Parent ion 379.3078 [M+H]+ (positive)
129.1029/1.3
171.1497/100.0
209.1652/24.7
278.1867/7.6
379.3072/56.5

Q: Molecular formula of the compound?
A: C21H38N4O2
Q: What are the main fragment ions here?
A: 278.1867 C15H24N3O2+, 209.1652 C12H21N2O+, 171.1497 C9H19N2O+
Q: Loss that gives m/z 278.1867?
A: C6H15N
Q: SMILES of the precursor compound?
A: CC(C)N(CCNC(=O)N1CCC2(CC1)CC2C(=O)N(C)C1CC1)C(C)C
Q: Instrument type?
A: Bruker timsTOF Pro 2
Q: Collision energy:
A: 20 eV
Q: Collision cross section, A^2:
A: 200.8
